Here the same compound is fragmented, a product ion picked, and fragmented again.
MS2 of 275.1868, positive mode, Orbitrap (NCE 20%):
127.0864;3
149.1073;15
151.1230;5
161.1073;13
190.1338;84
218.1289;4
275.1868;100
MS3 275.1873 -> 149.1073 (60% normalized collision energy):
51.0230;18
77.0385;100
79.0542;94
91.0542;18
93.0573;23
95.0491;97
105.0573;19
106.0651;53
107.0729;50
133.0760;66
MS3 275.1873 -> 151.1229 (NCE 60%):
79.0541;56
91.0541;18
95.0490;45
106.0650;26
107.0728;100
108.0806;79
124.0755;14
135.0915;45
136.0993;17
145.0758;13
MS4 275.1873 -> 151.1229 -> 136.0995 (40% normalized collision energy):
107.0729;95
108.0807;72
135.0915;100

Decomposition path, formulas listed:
C15H23N4O+ -(C6H10N2O)-> C9H13N2+
C15H23N4O+ -(C6H8N2O)-> C9H15N2+ -(CH3)-> C8H12N2+
Which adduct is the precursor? [M+H]+
Which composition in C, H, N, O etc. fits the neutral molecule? C15H22N4O
Proposed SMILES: C=CCNC(=O)CN1CCc2ccnc(N(C)C)c2C1
